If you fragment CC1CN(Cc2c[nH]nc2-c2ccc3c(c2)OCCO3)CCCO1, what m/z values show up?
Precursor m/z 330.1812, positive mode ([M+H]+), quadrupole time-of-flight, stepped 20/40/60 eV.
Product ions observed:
s > 30 % at m/z 215.083 [C12H11N2O2+].
m 5–30 % at m/z 188.071 / 159.056 [C9H7N2O+].
w ≤ 5 % at m/z 330.183 [C18H24N3O3+] / 198.056 [C12H8NO2+] / 187.053 / 160.053 / 132.047 / 131.061 [C8H7N2+] / 116.108 [C6H14NO+] / 104.051.
CCS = 173.2
